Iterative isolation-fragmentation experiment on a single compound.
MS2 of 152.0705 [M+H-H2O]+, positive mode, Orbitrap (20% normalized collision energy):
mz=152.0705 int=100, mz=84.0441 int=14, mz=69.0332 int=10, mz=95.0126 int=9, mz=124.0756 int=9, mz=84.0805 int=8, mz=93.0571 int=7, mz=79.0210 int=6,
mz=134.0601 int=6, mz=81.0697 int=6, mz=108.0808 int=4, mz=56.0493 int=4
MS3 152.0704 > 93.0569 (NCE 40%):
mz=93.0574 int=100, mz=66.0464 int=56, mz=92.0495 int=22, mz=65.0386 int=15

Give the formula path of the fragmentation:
C8H10NO2+ -(C2H3O2)-> C6H7N+
{"formula": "C8H11NO3", "smiles": "O=C(O)C1(C(=O)NC2CC2)CC1", "name": "1-(cyclopropylcarbamoyl)cyclopropane-1-carboxylic acid"}
